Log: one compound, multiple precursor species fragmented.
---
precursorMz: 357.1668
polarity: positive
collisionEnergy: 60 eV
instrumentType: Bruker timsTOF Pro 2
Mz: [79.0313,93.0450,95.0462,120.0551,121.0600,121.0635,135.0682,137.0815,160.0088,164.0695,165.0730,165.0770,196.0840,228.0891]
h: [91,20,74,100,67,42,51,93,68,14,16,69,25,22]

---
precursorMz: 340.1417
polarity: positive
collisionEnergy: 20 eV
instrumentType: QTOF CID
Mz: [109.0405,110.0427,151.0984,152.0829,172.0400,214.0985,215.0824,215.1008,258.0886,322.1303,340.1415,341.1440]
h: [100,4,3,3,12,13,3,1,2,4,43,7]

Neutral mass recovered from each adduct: 339.1330 from 357.1668 as [M+NH4]+, 339.1344 from 340.1417 as [M+H]+.
- Which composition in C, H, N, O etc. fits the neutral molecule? C17H17N5O3
- Assigned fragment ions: from the [M+H]+ precursor, 322.1303 C17H16N5O2+, 214.0985 C12H12N3O+, 172.0400 C10H6NO2+, 152.0829 C7H10N3O+, 109.0405 C5H5N2O+
- Structure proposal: Cn1cc(C(=O)N2CCNC(=O)C2Cc2nc3ccccc3o2)cn1
